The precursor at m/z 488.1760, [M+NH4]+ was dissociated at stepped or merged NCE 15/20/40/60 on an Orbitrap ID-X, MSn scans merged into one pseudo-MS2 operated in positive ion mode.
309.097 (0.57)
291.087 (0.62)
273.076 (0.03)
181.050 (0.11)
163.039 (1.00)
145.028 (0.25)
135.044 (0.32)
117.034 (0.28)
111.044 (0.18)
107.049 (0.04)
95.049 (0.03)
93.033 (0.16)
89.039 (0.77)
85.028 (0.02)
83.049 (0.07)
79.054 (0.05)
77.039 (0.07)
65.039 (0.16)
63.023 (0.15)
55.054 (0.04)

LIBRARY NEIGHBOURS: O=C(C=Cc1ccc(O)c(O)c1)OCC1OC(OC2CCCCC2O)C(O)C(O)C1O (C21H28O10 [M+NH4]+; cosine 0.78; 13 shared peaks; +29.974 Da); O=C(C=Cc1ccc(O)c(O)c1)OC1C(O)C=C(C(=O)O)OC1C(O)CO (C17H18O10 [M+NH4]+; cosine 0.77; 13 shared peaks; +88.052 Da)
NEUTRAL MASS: 470.1424
FORMULA: C21H26O12
FRAGMENTS: 309.097 C15H17O7+, 291.087 C15H15O6+, 163.039 C9H7O3+, 135.044 C8H7O2+, 89.039 C7H5+
CLASS: Phenylpropanoids and polyketides > Cinnamic acids and derivatives > Hydroxycinnamic acids and derivatives
SMILES: O=C(C=Cc1ccc(O)c(O)c1)OC1C(O)C=CC(OC2OC(CO)C(O)C(O)C2O)C1O
